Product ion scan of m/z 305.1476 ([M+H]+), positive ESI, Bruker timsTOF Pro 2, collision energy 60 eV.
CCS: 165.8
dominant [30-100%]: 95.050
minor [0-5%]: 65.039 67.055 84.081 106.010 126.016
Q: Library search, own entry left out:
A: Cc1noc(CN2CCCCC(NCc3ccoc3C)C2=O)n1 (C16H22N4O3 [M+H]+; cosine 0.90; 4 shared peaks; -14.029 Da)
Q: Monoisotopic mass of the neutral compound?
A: 304.1399
Q: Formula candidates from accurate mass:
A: C15H23F2O2P (-0.2 ppm), C14H19F3N2O2 (+1.5 ppm), C11H20N4O6 (+6.7 ppm); 30 CHNOPSFCl formulas within 10 ppm
Q: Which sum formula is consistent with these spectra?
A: C14H19F3N2O2
Q: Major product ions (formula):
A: 106.010 C3H2F2NO+, 95.050 C6H7O+, 67.055 C5H7+
Q: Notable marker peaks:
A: 84.081 = tetrahydropyridinium (piperidine type)
Q: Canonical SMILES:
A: Cc1ccc(CN2CCCC(C(=O)NCC(F)(F)F)C2)o1
Q: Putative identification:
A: 1-[(5-methylfuran-2-yl)methyl]-N-(2,2,2-trifluoroethyl)piperidine-3-carboxamide
